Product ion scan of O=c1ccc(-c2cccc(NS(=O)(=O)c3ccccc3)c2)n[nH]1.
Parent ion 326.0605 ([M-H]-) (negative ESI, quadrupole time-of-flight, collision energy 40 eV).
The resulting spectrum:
  93.0338 / 0.06
  141.0012 / 0.07 = C6H5O2S-
  158.0483 / 0.15
  184.0518 / 0.09 = C10H6N3O-
  185.0591 / 0.54
  186.0670 / 1.00 = C10H8N3O-
  191.0608 / 0.03
  192.0818 / 0.07
  256.0434 / 0.05
  260.0821 / 0.16
  262.0981 / 0.45
  326.0600 / 0.61 = C16H12N3O3S-
Collision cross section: 175.4
